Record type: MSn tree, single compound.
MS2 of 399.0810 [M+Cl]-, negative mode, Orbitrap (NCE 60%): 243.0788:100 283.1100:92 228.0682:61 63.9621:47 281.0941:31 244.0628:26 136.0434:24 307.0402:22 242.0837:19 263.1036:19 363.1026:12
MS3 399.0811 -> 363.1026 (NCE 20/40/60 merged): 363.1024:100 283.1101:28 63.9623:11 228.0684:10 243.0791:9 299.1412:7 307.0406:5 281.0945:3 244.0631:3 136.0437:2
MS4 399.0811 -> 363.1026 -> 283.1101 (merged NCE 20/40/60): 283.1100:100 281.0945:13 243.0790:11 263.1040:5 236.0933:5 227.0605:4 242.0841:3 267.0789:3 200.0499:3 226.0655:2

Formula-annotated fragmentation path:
C15H17ClFN6O2S- -(ClH)-> C15H16FN6O2S-
- Elemental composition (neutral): C15H17FN6O2S
- In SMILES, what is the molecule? CC(C)(C)NS(=O)(=O)c1cncc(-c2cc(F)c3nc(N)nn3c2)c1
